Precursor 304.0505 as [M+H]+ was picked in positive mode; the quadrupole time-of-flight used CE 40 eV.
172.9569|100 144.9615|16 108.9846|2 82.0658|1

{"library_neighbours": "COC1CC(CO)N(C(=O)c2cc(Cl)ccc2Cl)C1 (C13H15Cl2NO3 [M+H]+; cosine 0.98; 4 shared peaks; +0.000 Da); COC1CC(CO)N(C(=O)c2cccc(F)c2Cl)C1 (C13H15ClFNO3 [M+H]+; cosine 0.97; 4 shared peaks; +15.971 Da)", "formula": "C13H15Cl2NO3", "smiles": "COC1CC(CO)N(C(=O)c2ccc(Cl)cc2Cl)C1", "name": "[(2S,4R)-1-(2,4-dichlorobenzoyl)-4-methoxypyrrolidin-2-yl]methanol"}
